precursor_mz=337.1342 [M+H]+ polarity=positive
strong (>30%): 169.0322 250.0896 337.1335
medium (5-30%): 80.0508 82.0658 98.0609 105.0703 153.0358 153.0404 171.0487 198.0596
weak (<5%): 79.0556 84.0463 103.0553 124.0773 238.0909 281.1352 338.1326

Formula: C15H20N4O3S
Precursor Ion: C15H21N4O3S+
Smiles: CCc1ccc(S(=O)(=O)N2CCC(O)(Cn3ccnn3)C2)cc1
Instrument: Bruker timsTOF Pro 2
Collision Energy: 20 eV
Ccs: 180.2
